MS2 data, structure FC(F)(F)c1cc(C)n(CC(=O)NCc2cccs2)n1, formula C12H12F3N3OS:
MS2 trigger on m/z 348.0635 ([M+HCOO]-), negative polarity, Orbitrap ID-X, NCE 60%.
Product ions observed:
#mz|Abund|ion
143.0428|100|C6H5F2N2-
44.9979|44|
149.0334|35|C5H4F3N2-
68.9955|21|CF3-
82.9959|16|C4H3S-
123.0365|13|C6H4FN2-
163.0491|11|C6H6F3N2-
78.9858|9|
63.9622|5|
41.9982|4|CNO-
161.0335|2|C6H4F3N2-
